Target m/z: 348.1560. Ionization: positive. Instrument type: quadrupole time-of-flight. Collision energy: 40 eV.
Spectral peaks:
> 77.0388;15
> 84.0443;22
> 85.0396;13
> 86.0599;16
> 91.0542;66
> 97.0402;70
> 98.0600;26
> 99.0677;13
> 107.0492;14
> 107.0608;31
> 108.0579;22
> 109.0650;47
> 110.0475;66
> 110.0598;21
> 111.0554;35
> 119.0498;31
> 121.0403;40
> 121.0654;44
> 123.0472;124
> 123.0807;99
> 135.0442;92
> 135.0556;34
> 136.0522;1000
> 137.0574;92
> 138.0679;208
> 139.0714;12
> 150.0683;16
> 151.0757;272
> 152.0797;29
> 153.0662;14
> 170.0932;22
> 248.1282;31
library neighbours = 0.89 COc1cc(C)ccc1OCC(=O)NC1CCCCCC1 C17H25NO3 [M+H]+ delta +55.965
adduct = [M+H]+
neutral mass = 347.1481
formula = C17H21N3O5
fragments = 151.0757 C9H11O2+, 138.0679 C6H8N3O+, 136.0522 C6H6N3O+
smiles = COc1cc(C)ccc1OCC(=O)NC1COCC1Oc1cn[nH]c1
